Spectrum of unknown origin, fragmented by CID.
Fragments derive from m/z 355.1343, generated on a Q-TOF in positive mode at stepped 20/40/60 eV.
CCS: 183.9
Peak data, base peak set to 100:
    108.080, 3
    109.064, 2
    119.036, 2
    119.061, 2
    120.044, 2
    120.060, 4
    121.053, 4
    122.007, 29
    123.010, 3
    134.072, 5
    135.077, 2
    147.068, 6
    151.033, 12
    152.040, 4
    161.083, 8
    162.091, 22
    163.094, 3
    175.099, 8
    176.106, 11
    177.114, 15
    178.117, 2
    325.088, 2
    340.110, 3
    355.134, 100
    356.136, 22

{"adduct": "[M+H]+", "formula": "C17H18N6OS", "smiles": "CN(Cc1cc(C#N)cs1)C(=O)c1cc(C(C)(C)C)n2ncnc2n1"}
